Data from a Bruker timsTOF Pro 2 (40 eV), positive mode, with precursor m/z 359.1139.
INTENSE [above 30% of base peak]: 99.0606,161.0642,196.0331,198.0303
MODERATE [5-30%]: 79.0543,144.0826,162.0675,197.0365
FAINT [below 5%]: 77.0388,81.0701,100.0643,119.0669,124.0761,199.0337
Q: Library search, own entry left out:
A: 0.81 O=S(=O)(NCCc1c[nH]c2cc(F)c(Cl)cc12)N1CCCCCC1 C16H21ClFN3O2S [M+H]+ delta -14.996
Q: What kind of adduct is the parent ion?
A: [M+H]+
Q: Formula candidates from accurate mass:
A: C17H18ClF3N2O (+1.8 ppm), C19H18O7 (+3.8 ppm), C16H22O7S (-5.6 ppm), C10H12F6N8 (-6.4 ppm), C9H19F5N4O3S (-8.9 ppm); 106 CHNOPSFCl formulas within 10 ppm
Q: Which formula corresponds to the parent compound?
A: C17H18ClF3N2O
Q: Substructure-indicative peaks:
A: 77.0388 = phenyl
Q: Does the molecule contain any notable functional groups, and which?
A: amide, benzene ring, indole, aryl fluoride, aryl chloride
Q: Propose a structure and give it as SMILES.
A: O=C(NCCc1c[nH]c2cc(F)c(Cl)cc12)C1CCCC(F)(F)C1
